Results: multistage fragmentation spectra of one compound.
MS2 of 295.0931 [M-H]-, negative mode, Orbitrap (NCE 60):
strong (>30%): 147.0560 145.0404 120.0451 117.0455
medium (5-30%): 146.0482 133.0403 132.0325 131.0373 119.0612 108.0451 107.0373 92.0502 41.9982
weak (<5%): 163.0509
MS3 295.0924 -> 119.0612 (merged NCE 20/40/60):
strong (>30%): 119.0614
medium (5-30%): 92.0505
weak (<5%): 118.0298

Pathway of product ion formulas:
C13H15N2O6- -(C6H8O6)-> C7H7N2-
Question: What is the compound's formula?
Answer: C13H16N2O6
Question: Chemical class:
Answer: Benzene and substituted derivatives / Benzoic acids and derivatives
Question: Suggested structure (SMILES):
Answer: COC(=O)C(NC(=O)c1cccc(NC=O)c1O)C(C)O
Question: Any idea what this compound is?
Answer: N--Formylantimycic acid methyl ester
